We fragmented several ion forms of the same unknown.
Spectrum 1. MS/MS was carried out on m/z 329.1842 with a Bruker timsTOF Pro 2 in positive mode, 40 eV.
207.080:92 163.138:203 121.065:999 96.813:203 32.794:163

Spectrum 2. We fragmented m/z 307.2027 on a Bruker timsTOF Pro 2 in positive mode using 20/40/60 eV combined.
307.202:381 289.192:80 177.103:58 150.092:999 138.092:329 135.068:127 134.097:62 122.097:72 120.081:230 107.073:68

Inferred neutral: 306.1950 from 329.1842 as [M+Na]+, 306.1954 from 307.2027 as [M+H]+
Suggest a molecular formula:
C17H26N2O3
What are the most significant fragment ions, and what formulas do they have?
from the [M+H]+ precursor, 289.192 C17H25N2O2+; 150.092 C9H12NO+; 138.092 C8H12NO+; 135.068 C8H9NO+; 120.081 C8H10N+
Resolved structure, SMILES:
c1(CNC(=O)CC2(O)CCCCC2)c(C)cc(C)nc1OC
